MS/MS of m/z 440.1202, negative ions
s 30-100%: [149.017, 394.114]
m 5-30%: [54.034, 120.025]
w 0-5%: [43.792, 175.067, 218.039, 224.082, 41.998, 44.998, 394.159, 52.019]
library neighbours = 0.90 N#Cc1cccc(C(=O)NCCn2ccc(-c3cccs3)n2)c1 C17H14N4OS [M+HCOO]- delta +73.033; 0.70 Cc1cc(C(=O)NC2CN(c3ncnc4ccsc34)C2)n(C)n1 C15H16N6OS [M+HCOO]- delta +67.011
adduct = [M+HCOO]-
formula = C20H18FN5OS
smiles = Cn1nc(-c2ccc(F)cc2)cc1C(=O)NCCn1ccc(-c2ccsc2)n1
instrument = Orbitrap ID-X
collision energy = stepped or merged NCE 15/20/60
